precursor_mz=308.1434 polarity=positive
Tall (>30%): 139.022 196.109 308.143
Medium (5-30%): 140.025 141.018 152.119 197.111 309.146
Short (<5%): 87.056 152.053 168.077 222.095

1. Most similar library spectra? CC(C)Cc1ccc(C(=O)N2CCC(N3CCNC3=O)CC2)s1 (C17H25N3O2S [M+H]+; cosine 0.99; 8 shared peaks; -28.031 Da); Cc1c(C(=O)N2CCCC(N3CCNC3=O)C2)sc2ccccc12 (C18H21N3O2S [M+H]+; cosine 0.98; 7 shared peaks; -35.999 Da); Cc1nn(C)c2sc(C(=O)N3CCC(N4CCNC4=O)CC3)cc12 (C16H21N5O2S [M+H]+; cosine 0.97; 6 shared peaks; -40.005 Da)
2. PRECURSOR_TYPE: [M+H]+
3. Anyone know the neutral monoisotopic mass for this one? 307.1354
4. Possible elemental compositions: C15H21N3O2S (+2.2 ppm), C14H23ClFNO3 (+3.5 ppm), C8H21F3N5O2P (-7.7 ppm), C16H22NO3P (+7.8 ppm); 30 CHNOPSFCl formulas within 10 ppm
5. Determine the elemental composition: C15H21N3O2S
6. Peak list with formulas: 196.109 C9H14N3O2+; 152.119 C8H14N3+; 139.022 C7H7OS+
7. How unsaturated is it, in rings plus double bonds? 7
8. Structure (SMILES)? CCc1ccc(C(=O)N2CCC(N3CCNC3=O)CC2)s1
9. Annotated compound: 1-[1-(5-ethylthiophene-2-carbonyl)piperidin-4-yl]imidazolidin-2-one
10. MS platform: Bruker timsTOF Pro 2
11. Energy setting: 20 eV
12. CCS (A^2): 169.1
